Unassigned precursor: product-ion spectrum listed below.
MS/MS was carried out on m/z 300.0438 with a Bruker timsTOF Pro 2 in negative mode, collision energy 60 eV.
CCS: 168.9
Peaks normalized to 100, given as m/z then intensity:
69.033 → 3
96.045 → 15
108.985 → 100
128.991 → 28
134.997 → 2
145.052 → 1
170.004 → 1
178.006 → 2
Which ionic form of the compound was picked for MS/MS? [M-H]-. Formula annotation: C13H13ClFNO4. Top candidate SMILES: O=C(c1ccc(Cl)cc1F)N1CCC(O)(C(=O)O)CC1.
